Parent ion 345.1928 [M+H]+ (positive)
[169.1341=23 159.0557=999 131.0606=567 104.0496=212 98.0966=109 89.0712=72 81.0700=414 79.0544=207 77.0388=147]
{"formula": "C18H24N4O3", "precursor_ion": "C18H25N4O3+", "fragments": "159.0557 C9H7N2O+; 131.0606 C8H7N2+; 81.0700 C6H9+", "smiles": "CCNC(=O)NC1CCC(OC(=O)c2cn3ccc(C)cc3n2)CC1", "instrument": "Bruker timsTOF Pro 2", "collision_energy": "60 eV", "ccs": "181.8"}
